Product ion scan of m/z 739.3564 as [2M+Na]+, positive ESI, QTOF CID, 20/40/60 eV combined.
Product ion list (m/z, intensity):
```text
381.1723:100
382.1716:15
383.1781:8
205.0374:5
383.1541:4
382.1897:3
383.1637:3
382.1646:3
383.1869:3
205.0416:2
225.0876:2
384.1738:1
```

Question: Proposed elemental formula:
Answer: C19H26N4OS
Question: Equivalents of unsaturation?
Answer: 9
Question: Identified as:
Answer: 3-[2-(4-methyl-1,3-thiazol-2-yl)propan-2-yl]-1-(1-phenylpiperidin-4-yl)urea
Question: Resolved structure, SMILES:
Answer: Cc1csc(C(C)(C)NC(=O)NC2CCN(c3ccccc3)CC2)n1
